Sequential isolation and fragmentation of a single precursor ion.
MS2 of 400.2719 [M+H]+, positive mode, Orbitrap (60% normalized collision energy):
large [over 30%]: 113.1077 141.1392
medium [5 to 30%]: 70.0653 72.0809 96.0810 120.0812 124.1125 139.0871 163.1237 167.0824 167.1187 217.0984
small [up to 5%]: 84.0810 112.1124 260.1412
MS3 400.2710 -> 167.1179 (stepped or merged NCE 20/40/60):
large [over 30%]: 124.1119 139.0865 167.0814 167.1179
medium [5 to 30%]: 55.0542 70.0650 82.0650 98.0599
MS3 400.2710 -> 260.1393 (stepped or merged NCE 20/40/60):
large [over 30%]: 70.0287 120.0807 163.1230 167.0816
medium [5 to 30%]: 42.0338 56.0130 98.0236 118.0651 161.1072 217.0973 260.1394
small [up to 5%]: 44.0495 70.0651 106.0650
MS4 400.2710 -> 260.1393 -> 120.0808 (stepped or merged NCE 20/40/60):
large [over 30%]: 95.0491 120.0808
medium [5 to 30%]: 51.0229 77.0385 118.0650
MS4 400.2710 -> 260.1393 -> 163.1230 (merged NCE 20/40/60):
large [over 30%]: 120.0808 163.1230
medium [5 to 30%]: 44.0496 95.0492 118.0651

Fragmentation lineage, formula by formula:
C22H34N5O2+ -(C13H19N3O)-> C9H15N2O+
C22H34N5O2+ -(C8H16N2)-> C14H18N3O2+ -(C6H8N2O2)-> C8H10N+
C22H34N5O2+ -(C8H16N2)-> C14H18N3O2+ -(C4H3NO2)-> C10H15N2+
{"formula": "C22H33N5O2", "smiles": "O=C(CCNC(=O)N1CCC(N2CCCC2)C1)N1CCN(c2ccccc2)CC1"}
